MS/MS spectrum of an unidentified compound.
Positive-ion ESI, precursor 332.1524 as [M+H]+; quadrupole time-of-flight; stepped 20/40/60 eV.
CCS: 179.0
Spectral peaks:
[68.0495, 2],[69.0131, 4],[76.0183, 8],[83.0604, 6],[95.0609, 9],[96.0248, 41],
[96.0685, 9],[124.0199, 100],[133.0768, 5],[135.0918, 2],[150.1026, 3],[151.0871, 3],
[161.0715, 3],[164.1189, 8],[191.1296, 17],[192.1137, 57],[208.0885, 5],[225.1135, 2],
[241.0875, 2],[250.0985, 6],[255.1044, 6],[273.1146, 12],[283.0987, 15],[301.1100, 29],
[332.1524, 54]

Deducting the [M+H]+ adduct from the precursor gives 332.1524 - 1.0073 = 331.1451 Da.
Accurate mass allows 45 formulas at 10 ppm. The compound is C16H18FN5O2 (+2.0 ppm, 10 rings plus double bonds).
Going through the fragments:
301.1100 C15H14FN4O2+, loss of methylamine (CH5N)
283.0987 C15H12FN4O+, loss of CH7NO
273.1146 C14H14FN4O+, loss of C2H5NO
192.1137 C10H14N3O+, loss of C6H5FN2O
191.1296 C10H15N4+, loss of C6H4FNO2
124.0199 C6H3FNO+, loss of C10H16N4O
96.0248 C5H3FN+, loss of C11H16N4O2
95.0609 C5H7N2+, loss of C11H12FN3O2
76.0183 C5H2N+, loss of C11H17FN4O2
Here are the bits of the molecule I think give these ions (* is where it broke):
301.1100 *C(=O)CCC(NC(=O)c1ccncc1F)C(*)c1ccnn1C
273.1146 *CCC(NC(=O)c1ccncc1F)C(*)c1ccnn1C
192.1137 *C1CCC(=O)N(C)C1c1ccnn1C
124.0199 *C(=O)c1ccncc1F
Structure: CN1C(=O)CCC(NC(=O)c2ccncc2F)C1c1ccnn1C (C16H18FN5O2).
